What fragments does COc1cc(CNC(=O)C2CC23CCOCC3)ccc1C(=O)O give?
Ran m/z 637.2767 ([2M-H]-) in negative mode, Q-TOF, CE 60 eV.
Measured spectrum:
masses: [81.071, 93.071, 121.065, 134.061, 162.056, 188.071, 244.134, 274.145]
heights: [14, 10, 30, 6, 10, 10, 36, 100]
